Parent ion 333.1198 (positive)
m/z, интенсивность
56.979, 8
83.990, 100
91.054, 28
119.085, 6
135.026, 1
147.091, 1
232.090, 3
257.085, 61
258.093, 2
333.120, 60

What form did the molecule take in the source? [M+H]+
neutral_monoisotopic_mass: 332.1129
Which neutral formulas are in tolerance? C14H24Cl2F2O2 (+1.1 ppm), C16H20N4S2 (-1.2 ppm), C8H19ClF2N8S (+4.6 ppm); 33 CHNOPSFCl formulas within 5 ppm
What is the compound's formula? C16H20N4S2
Which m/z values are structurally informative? 91.054 = benzyl/tropylium
Deduced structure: CCCSCc1nnc2sc(C(CC)c3ccccc3)nn12
Name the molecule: 6-(1-phenylpropyl)-3-[(propylsulfanyl)methyl][1,2,4]triazolo[3,4-b][1,3,4]thiadiazole
Instrument: Orbitrap ID-X
Which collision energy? stepped or merged NCE 20/30/60
